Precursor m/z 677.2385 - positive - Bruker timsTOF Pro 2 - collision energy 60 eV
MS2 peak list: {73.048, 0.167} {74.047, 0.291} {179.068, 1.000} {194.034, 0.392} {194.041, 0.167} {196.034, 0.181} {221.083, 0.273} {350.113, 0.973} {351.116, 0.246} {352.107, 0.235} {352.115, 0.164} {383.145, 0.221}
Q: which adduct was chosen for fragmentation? [2M+Na]+. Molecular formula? C16H22ClNO4. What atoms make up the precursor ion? C32H44Cl2N2NaO8+. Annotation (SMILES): CCOc1c(Cl)cccc1NC(=O)CC(CC)(CC)C(=O)O. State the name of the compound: 3-[(3-chloro-2-ethoxyphenyl)carbamoyl]-2,2-diethylpropanoic acid.
